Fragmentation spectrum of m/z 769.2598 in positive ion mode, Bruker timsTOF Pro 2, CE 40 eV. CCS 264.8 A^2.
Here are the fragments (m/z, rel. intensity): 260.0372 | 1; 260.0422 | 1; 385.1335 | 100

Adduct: [2M+H]+
Formula: C19H20N4O3S
Precursor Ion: C38H41N8O6S2+
